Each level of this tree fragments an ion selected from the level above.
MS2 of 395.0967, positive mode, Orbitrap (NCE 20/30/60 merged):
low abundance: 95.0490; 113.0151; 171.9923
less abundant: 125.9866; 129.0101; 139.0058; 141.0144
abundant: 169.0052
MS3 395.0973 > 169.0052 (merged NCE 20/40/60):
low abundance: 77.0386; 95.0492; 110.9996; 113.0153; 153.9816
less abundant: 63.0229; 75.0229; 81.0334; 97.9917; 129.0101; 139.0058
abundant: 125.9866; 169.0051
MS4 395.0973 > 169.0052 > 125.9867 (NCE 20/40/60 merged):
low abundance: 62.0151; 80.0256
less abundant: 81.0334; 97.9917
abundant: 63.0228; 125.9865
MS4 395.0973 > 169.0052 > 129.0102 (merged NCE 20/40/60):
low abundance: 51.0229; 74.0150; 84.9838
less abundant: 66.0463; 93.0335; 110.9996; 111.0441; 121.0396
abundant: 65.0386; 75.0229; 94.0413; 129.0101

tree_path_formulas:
C19H18ClF2N2O3+ -(C11H12F2N2O)-> C8H6ClO2+ -(C2H3O)-> C6H3ClO+
C19H18ClF2N2O3+ -(C11H12F2N2O)-> C8H6ClO2+ -(C2O)-> C6H6ClO+
1. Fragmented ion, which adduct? [M+H]+
2. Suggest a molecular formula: C19H17ClF2N2O3
3. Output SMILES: COc1ccc(Cl)cc1C(=O)N1CCN(C(=O)c2ccc(F)cc2F)CC1
